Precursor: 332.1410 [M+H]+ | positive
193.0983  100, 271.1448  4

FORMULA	C17H18FN3O3
GROUPS	amide, methoxy, aniline nitrogen, benzene ring, aryl fluoride
SMILES	COCC(=O)Nc1cccc(NCC(=O)Nc2cccc(F)c2)c1
INSTRUMENT	Bruker timsTOF Pro 2
COLLISION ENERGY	20 eV
CCS	185.2
